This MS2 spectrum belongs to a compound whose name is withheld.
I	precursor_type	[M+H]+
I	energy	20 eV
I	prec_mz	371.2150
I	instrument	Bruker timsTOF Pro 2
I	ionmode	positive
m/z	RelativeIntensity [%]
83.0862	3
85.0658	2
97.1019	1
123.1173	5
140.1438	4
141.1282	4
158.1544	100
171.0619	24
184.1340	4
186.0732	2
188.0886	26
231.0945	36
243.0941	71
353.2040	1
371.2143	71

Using [M+H]+, the arithmetic 371.2150 - 1.0073 gives 370.2077 Da for M.
Q: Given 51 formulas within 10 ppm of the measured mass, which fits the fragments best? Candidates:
C19H28F2N2O3 +2.5 ppm, 98%
C13H30N4O8 +3.7 ppm, 85%
C13H29F2N6O2P +5.3 ppm, 76%
C22H27FN2O2 +5.6 ppm, 67%
The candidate C19H28F2N2O3 wins on explained fragment intensity; error +2.5 ppm, RDBE 6.
Observed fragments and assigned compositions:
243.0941 C11H13F2N2O2+, loss of C8H16O
231.0945 C10H13F2N2O2+, loss of C9H16O
188.0886 C9H12F2NO+, loss of C10H17NO2
171.0619 C9H9F2O+, loss of C10H20N2O2
158.1544 C9H20NO+, loss of C10H9F2NO2
141.1282 C9H17O+, loss of C10H12F2N2O2
123.1173 C9H15+, loss of C10H14F2N2O3
Rough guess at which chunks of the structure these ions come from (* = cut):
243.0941 *CNC(=O)NCc1cccc(OCC(F)F)c1
231.0945 *NC(=O)NCc1cccc(OCC(F)F)c1
188.0886 *NCc1cccc(OCC(F)F)c1
171.0619 *Cc1cccc(OCC(F)F)c1
Final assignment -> 3-{[(2S,3R)-2-tert-butyloxolan-3-yl]methyl}-1-{[3-(2,2-difluoroethoxy)phenyl]methyl}urea, C19H28F2N2O3, CC(C)(C)C1OCCC1CNC(=O)NCc1cccc(OCC(F)F)c1
